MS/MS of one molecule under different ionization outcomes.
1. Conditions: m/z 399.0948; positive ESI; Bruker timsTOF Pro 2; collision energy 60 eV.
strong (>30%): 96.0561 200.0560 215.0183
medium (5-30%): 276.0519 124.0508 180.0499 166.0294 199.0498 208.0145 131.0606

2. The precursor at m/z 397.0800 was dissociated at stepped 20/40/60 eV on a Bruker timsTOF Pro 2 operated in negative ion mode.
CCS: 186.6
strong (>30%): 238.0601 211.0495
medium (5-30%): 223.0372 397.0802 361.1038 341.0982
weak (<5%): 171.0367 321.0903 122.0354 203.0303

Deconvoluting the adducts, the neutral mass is 398.0875 from 399.0948 as [M+H]+, 398.0873 from 397.0800 as [M-H]-.
Q: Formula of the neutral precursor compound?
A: C16H14ClF3N6O
Q: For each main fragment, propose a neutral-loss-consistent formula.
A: from the [M-H]- precursor, 361.1038 C16H12F3N6O-; 341.0982 C16H11F2N6O-; 321.0903 C16H10FN6O-; 238.0601 C11H7F3N3-; 211.0495 C10H6F3N2-
Q: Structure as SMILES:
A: FC(F)(F)c1ccc(Cl)c(-n2nc(C)cc2NC(=O)CCc2nnc[nH]2)c1
